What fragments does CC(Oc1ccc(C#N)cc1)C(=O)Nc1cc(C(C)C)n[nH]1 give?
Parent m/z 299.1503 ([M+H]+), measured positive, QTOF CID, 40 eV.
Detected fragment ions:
181.121 21
180.113 39 C9H14N3O+
162.103 97 C9H12N3+
152.119 345 C8H14N3+
152.082 46 C7H10N3O+
146.061 47 C9H8NO+
138.066 22 C6H8N3O+
137.095 42
136.087 49 C7H10N3+
125.095 999
120.055 25 C6H6N3+
118.066 26 C8H8N+
110.072 785 C5H8N3+
102.034 20 C7H4N+
84.056 39 C3H6N3+
CCS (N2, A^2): 183.6
